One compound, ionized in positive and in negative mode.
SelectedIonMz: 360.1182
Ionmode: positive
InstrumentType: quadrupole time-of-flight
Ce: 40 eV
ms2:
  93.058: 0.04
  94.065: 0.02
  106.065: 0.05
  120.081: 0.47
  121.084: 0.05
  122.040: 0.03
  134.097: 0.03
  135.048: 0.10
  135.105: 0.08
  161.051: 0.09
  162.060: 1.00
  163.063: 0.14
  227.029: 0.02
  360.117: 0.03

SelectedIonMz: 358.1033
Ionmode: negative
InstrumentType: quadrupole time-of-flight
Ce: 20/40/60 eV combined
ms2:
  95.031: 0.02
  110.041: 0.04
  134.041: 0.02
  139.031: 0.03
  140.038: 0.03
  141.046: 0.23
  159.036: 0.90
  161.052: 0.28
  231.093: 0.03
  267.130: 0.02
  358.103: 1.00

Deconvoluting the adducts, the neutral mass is 359.1109 from 360.1182 as [M+H]+, 359.1106 from 358.1033 as [M-H]-.
{"formula": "C18H18FN3O2S", "fragments": "from the [M-H]- precursor, 161.052 C9H6FN2-, 159.036 C9H4FN2-, 141.046 C9H5N2-", "smiles": "n1(-c2ccccc2F)cc(S(=O)(=O)Nc2ccccc2C(C)C)cn1"}
